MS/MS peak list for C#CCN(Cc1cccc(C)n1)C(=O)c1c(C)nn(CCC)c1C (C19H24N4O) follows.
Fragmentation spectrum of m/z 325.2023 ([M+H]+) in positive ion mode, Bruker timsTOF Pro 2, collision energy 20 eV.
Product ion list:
mass Abund Ion
165.1033 1000 C9H13N2O+
231.1481 691
282.1970 154
98.0970 79
165.0543 71
126.0913 44
325.2009 38 C19H25N4O+
232.1470 31
